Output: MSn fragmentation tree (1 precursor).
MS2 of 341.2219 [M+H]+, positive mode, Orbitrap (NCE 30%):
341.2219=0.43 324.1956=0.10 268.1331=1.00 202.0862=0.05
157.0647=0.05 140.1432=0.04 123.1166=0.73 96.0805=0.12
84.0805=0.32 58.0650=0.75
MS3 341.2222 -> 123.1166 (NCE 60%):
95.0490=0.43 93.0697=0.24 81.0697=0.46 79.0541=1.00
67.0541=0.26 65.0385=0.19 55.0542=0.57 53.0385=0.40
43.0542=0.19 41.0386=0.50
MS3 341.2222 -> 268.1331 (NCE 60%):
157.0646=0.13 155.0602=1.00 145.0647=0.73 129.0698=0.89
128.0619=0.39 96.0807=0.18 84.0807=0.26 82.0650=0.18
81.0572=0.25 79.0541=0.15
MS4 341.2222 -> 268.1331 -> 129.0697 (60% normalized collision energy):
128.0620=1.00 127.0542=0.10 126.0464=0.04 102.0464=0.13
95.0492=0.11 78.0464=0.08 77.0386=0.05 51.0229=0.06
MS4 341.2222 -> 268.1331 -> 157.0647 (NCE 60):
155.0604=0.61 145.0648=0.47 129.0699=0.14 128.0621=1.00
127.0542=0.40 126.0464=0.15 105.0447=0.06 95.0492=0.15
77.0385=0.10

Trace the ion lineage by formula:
C21H29N2O2+ -(C12H14N2O2)-> C9H15+
C21H29N2O2+ -(C4H11N)-> C17H18NO2+ -(C7H9NO2)-> C10H9+
C21H29N2O2+ -(C4H11N)-> C17H18NO2+ -(C6H9NO)-> C11H9O+
Deduce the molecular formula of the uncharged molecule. C21H28N2O2
Structure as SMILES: CC1(C)CC(NC(=O)COc2ccc3ccccc3c2)CC(C)(C)N1
